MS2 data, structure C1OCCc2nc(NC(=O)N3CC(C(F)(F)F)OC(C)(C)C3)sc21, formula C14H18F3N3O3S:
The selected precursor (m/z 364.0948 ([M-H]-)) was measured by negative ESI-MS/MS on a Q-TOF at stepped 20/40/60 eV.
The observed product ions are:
mz[150.997]=100
mz[334.084]=56
mz[364.095]=50
mz[125.018]=13
mz[152.993]=3
mz[112.077]=3
mz[336.082]=3
